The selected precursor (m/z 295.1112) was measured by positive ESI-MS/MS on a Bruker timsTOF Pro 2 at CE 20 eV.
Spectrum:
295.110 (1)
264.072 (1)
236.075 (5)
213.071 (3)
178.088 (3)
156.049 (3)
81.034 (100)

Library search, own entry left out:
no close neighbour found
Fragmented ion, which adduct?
[M+H]+
Identify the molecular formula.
C14H18N2O3S
Give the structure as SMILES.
CN(Cc1ccco1)C(=O)C1CSC2(C)CCC(=O)N12
